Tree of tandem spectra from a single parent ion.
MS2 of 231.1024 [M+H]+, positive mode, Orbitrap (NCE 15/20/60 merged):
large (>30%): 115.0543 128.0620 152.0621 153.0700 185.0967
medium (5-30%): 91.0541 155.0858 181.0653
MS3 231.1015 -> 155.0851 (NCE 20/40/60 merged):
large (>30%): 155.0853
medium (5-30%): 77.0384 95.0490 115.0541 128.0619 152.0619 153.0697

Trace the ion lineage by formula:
C14H15O3+ -(C2H4O3)-> C12H11+
FORMULA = C14H14O3
CLASS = Phenylpropanoids and polyketides / Kavalactones
SMILES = COC1=CC(=O)OC(C=Cc2ccccc2)C1
NAME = Kawain
REPORTED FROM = Piper methysticum, Piper majusculum, Piper peltatum, Piper longum and 2 more
